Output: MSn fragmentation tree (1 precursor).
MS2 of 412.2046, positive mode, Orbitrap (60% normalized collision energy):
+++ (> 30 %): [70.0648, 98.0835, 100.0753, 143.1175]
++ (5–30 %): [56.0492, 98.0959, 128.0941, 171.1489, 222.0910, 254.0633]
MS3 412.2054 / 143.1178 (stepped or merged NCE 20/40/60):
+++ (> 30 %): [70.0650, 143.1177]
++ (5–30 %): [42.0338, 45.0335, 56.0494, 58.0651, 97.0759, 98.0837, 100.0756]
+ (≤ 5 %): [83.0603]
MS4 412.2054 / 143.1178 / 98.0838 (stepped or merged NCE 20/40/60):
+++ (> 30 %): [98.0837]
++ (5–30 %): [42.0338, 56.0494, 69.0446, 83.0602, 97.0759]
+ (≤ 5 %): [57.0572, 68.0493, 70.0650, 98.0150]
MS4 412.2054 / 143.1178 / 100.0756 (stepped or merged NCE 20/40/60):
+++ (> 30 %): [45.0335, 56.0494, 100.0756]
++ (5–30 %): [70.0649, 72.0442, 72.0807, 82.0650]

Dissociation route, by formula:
C23H30N3O2S+, minus C16H15NOS gives C7H15N2O+, minus C2H5O gives C5H10N2+
C23H30N3O2S+, minus C16H15NOS gives C7H15N2O+, minus C2H5N gives C5H10NO+
{"adduct": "[M+H]+", "formula": "C23H29N3O2S", "name": "Acetophenazine", "smiles": "CC(=O)c1ccc2c(c1)N(CCCN1CCN(CCO)CC1)c1ccccc1S2"}
